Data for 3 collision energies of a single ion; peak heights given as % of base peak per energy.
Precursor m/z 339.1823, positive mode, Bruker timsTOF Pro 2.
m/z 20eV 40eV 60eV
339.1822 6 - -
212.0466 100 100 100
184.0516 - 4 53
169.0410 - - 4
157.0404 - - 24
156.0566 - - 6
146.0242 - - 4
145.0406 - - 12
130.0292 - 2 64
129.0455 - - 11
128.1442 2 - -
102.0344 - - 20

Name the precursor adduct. [M+H]+
Give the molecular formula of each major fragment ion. 212.0466 C11H6N3O2+; 184.0516 C10H6N3O+
What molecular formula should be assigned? C19H22N4O2
Predicted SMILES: CC(C)CCN(C(=O)c1c[nH]n2c1nc(=O)c1ccccc12)C1CC1
